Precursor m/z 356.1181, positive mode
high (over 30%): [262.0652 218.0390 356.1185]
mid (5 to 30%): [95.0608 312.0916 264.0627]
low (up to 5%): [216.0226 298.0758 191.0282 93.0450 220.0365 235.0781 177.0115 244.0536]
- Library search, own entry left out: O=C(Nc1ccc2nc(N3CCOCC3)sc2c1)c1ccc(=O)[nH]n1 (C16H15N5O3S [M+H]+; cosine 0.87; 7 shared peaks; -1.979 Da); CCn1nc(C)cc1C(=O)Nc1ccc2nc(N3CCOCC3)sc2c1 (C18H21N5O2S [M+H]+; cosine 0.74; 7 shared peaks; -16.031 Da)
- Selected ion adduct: [M+H]+
- What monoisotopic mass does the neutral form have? 355.1103
- Formulas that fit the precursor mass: C17H17N5O2S (+1.5 ppm), C13H23Cl2F4NO (+4.3 ppm), C13H17N5O7 (-5.6 ppm), C9H13F4N9O2 (-5.7 ppm), C14H19Cl2N7 (+8.2 ppm); 87 CHNOPSFCl formulas within 10 ppm
- Formula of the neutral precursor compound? C17H17N5O2S
- Which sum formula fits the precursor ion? C17H18N5O2S+
- Molecule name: 5-methyl-N-[2-(morpholin-4-yl)-1,3-benzothiazol-6-yl]pyrazine-2-carboxamide
- What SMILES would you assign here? Cc1cnc(C(=O)Nc2ccc3nc(N4CCOCC4)sc3c2)cn1
- Instrument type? Bruker timsTOF Pro 2
- Energy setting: 40 eV
- Collision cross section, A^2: 190.5
